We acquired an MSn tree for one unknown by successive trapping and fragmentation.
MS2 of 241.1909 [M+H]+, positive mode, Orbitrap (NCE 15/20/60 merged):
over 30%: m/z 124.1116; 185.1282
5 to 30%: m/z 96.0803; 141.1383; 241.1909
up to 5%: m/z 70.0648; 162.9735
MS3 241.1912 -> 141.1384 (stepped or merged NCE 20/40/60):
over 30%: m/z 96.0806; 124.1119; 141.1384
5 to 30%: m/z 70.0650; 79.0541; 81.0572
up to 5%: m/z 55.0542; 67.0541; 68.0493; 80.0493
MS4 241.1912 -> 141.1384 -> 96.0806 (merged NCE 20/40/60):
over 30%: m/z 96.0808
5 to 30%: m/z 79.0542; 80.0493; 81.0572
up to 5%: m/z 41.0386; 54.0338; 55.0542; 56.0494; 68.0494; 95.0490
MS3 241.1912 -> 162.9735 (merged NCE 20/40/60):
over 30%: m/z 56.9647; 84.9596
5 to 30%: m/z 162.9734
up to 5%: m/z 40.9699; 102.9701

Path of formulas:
C13H25N2O2+ -(C5H8O2)-> C8H17N2+ -(C2H7N)-> C6H10N+
FORMULA	C13H24N2O2
SMILES	CC(C)(C)OC(=O)N1CCCC12CCCNC2
